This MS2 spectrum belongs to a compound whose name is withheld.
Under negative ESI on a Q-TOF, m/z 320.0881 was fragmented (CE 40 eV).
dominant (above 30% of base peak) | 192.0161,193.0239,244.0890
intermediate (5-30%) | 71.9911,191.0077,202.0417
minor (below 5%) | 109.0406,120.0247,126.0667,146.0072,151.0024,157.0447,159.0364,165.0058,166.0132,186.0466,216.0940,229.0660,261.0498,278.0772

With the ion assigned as [M-H]-, the free molecule has mass 320.0881 + 1.0073 = 321.0954.
Mass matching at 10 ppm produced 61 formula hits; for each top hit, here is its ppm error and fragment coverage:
C16H20NO2PS +0.4 ppm, 97%
C12H17F2N3O3S -1.5 ppm, 91%
C15H16FN3O2S +2.0 ppm, 100%
C13H21FNO3PS -3.1 ppm, 92%
C10H17ClFN7S +4.7 ppm, 91%
We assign C15H16FN3O2S, which fits the MS/MS peaks best (+2.0 ppm; RDBE = 9).
Which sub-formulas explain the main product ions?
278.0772 C13H13FN3OS-, loss of ketene (C2H2O)
193.0239 C9H6FN2S-, loss of C6H9NO2
192.0161 C9H5FN2S-, loss of C6H10NO2
191.0077 C9H4FN2S-, loss of C6H11NO2
Structural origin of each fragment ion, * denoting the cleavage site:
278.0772 *NC(C)(C)C(=O)Nc1nc(-c2ccc(F)cc2)cs1
193.0239 *Nc1nc(-c2ccc(F)cc2)cs1
192.0161 *Nc1nc(-c2ccc(F)cc2)cs1
191.0077 *Nc1nc(-c2ccc(F)cc2)cs1
Output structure CC(=O)NC(C)(C)C(=O)Nc1nc(-c2ccc(F)cc2)cs1, formula C15H16FN3O2S.
